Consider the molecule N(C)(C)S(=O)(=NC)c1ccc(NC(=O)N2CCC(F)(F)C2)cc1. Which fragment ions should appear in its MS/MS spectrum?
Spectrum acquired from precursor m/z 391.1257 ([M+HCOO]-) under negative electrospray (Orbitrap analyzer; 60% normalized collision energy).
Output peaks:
strong (>30%): 91.0428 92.0506 [C6H6N-] 147.0567 [C8H7N2O-] 204.0711
medium (5-30%): 41.9983 [CNO-] 66.0348 [C4H4N-] 84.0256 [C4H3FN-] 118.0300 [C7H4NO-] 120.0692 [C7H8N2-] 122.0252 131.0616 [C8H7N2-] 165.9974 212.0843 213.0915 233.0974 253.1042
